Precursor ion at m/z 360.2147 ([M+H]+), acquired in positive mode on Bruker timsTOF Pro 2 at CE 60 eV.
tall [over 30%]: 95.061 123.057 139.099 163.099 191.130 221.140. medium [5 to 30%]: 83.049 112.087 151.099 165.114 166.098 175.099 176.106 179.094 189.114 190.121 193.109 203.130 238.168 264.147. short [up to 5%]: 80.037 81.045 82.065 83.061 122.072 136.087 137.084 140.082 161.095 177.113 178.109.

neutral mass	359.2070
precursor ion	C17H26N7O2+
fragments	191.130 C10H15N4+, 163.099 C8H11N4+, 139.099 C6H11N4+, 123.057 C6H7N2O+, 95.061 C5H7N2+
formula	C17H25N7O2
rdbe	9
groups	amide; aniline nitrogen; imidazole; pyrimidine
smiles	Cc1cncn1CC(=O)NC1CCOCC1Nc1cc(N(C)C)ncn1
